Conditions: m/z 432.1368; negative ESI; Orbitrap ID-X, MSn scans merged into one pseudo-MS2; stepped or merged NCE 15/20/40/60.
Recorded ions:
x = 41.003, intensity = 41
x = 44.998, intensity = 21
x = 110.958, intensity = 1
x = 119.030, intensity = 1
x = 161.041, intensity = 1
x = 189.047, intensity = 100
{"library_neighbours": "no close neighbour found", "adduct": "[M+HCOO]-", "neutral_mass": "387.1383", "candidate_formulas": "C23H18FN3O2 (+0.8 ppm), C14H24ClF2N3O5 (+3.5 ppm), C19H27Cl2NO3 (+4.6 ppm); 56 CHNOPSFCl formulas within 5 ppm", "formula": "C23H18FN3O2", "smiles": "O=C(NCCOc1ccc(-c2ccc(F)cc2)nn1)c1ccc2ccccc2c1"}
